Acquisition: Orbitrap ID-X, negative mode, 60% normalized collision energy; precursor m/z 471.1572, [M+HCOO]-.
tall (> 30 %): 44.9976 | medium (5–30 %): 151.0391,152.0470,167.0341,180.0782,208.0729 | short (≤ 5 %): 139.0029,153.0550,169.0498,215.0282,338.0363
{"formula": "C23H26N2O4S", "groups": "amide, benzene ring, pyridine, thiophene", "smiles": "CCOc1cc(C(=O)NCc2cncc(-c3ccsc3)c2)cc(OCC)c1OCC"}
